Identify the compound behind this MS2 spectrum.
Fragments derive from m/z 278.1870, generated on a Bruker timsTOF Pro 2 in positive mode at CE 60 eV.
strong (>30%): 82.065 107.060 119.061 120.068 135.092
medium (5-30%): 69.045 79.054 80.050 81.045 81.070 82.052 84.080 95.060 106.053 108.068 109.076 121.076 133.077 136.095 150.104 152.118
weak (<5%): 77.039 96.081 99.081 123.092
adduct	[M+H]+
formula	C15H23N3O2
smiles	CC1OCCCC1C(=O)N1CCC(c2ncc[nH]2)CC1
